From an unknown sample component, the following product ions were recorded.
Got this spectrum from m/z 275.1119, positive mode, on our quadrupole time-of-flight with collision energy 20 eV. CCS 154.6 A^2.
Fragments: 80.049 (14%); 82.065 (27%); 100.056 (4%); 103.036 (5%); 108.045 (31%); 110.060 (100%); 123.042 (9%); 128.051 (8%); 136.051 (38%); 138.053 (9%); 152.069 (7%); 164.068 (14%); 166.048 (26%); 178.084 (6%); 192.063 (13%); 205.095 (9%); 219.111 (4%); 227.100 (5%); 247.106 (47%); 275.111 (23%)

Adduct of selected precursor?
[M+H]+
Determine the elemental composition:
C11H13F3N4O
Notes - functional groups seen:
amide, pyrrolidine, trifluoromethyl
Identify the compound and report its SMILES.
FC(F)(F)C1CCCN1C(=O)c1cn(CC=C)nn1
Chemical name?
1-(prop-2-en-1-yl)-4-[(2S)-2-(trifluoromethyl)pyrrolidine-1-carbonyl]-1H-1,2,3-triazole
